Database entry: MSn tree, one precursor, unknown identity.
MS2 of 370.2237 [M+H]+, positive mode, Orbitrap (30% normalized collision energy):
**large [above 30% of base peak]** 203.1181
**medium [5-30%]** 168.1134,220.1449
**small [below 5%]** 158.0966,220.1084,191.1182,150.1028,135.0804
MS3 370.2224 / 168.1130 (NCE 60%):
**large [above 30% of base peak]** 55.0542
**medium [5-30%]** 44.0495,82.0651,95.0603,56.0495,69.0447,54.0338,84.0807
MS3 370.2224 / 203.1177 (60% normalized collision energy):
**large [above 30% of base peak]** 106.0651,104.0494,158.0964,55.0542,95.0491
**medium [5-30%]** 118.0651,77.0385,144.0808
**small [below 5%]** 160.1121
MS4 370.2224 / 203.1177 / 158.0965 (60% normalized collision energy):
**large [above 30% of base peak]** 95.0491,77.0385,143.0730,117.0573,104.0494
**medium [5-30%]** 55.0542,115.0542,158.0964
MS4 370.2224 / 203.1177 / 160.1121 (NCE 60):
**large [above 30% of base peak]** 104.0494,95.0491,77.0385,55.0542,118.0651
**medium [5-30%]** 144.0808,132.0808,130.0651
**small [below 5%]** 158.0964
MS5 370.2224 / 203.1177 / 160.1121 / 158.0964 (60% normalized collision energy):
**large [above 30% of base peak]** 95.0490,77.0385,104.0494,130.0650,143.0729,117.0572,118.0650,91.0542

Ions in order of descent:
C20H28N5O2+, minus C12H14N2O gives C8H14N3O+
C20H28N5O2+, minus C8H13N3O gives C12H15N2O+, minus CH3NO gives C11H12N+
C20H28N5O2+, minus C8H13N3O gives C12H15N2O+, minus CHNO gives C11H14N+, minus H2 gives C11H12N+
Question: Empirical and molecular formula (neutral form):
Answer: C20H27N5O2
Question: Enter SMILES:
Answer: Cc1noc(C2CCCN(C(=O)NCC3CCN(c4ccccc4)C3)C2)n1
